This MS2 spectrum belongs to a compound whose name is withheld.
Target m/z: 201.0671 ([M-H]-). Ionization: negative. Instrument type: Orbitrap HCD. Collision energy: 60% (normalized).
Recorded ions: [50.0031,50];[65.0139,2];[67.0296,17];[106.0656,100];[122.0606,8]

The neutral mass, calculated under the [M-H]- assumption, is 201.0671 + 1.0073 = 202.0744 Da.
5 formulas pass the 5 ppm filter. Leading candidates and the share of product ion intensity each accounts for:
C11H10N2O2 +0.7 ppm, 100%
C8H14ClF3 +3.8 ppm, 0%
C8H11FN2O3 -4.9 ppm, 100%
C6H11ClN6 +5.0 ppm, 39%
Tie-break: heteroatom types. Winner C11H10N2O2 (+0.7 ppm, RDBE 8); runner-up C8H11FN2O3 needs more element kinds.
Assign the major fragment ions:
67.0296 C3H3N2-, loss of C8H6O2
50.0031 C3N-, loss of C8H9NO2
Cleavage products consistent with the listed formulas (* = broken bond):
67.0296 *n1ccnc1
The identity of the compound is Cc1ccc(-n2ccnc2)c(C(=O)O)c1, formula C11H10N2O2.
